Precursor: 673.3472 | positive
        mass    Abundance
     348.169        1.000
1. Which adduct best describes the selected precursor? [2M+Na]+
2. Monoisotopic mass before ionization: 325.1790
3. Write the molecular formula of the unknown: C19H23N3O2
4. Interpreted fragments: 348.169 C19H23N3NaO2+
5. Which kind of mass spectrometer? Bruker timsTOF Pro 2
6. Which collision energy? 20/40/60 eV combined
7. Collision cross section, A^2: 253.5
